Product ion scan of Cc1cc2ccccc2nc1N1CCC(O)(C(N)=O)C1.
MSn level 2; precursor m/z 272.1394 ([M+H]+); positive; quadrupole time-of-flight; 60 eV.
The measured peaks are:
* 142.066; 100 C10H8N+
* 115.055; 89
* 116.052; 43
* 140.050; 33 C10H6N+
* 171.092; 32 C11H11N2+
* 89.039; 8
* 144.079; 7 C10H10N+
* 158.084; 6 C10H10N2+
* 183.091; 5 C12H11N2+
* 154.066; 4 C11H8N+
* 209.108; 3 C14H13N2+
* 155.073; 3 C11H9N+
* 167.074; 3 C12H9N+
* 199.122; 2 C13H15N2+
* 195.092; 2 C13H11N2+
* 194.089; 2
